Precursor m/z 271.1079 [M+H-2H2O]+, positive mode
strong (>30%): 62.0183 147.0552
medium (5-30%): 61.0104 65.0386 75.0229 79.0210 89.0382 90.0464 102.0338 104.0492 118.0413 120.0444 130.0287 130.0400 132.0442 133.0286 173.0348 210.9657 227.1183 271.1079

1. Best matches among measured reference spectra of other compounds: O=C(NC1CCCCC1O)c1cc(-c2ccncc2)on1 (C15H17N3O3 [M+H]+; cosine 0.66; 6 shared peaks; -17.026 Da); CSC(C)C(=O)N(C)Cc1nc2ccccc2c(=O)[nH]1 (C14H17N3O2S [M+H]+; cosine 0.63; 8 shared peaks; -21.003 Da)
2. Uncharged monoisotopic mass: 306.1216
3. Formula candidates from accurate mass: C15H18N2O5 (+0.6 ppm), C13H20F2N2O2S (+1.3 ppm), C16H22N2S2 (-2.2 ppm), C12H22ClF3O3 (+2.6 ppm); 22 CHNOPSFCl formulas within 5 ppm
4. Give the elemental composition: C15H18N2O5
5. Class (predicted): Benzene and substituted derivatives / Benzoic acids and derivatives
6. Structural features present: carboxylic acid; amide; benzene ring
7. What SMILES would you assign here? C(CCCCC(=O)O)C(=O)NN=Cc1ccccc1C(=O)O
8. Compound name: IDE1
9. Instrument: Orbitrap ID-X, MSn scans merged into one pseudo-MS2
10. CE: NCE 20/30/40/60 merged
